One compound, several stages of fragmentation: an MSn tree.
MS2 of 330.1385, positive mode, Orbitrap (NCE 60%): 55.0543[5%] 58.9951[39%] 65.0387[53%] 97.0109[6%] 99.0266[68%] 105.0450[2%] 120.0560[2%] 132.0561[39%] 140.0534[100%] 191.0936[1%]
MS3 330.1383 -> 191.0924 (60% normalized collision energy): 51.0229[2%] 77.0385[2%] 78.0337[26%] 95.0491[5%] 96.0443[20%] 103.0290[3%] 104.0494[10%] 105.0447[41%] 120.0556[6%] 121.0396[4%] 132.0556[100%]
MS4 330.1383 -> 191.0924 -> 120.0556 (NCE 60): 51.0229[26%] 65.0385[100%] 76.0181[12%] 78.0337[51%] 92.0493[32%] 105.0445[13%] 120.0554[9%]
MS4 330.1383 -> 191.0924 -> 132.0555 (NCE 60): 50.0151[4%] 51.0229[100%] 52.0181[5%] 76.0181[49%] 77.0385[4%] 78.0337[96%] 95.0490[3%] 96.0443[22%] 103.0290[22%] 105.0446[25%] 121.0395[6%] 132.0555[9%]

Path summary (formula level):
C16H20N5OS+ -(C7H9NS)-> C9H11N4O+ -(C3H5NO)-> C6H6N3+
C16H20N5OS+ -(C7H9NS)-> C9H11N4O+ -(C2H5NO)-> C7H6N3+
What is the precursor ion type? [M+H]+. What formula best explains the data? C16H19N5OS. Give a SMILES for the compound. Cc1nc(C)c(C(C)N(C)C(=O)Cn2ncc3cccnc32)s1.
